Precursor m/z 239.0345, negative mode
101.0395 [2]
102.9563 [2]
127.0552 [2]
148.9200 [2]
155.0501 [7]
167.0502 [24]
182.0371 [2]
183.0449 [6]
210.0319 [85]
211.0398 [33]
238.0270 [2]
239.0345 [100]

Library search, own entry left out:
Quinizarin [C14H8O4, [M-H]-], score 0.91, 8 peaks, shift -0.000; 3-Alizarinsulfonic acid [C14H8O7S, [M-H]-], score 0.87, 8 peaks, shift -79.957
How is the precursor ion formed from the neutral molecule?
[M-H]-
Which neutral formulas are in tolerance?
C6H12N2O6S (+0.7 ppm), C14H8O4 (-2.0 ppm), C7H5FN6O3 (+4.4 ppm); 12 CHNOPSFCl formulas within 5 ppm
Empirical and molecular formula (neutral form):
C14H8O4
Biosynthetic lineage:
Polyketides > Polycyclic aromatic polyketides > Anthraquinones and anthrones
Structure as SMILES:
O=C1c2ccccc2C(=O)c2c1ccc(O)c2O
Name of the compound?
Alizarin
Source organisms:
Rubia tinctorum, Morinda citrifolia and 12 more
Instrument:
Orbitrap ID-X, MSn scans merged into one pseudo-MS2
Which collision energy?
stepped or merged NCE 20/40/60
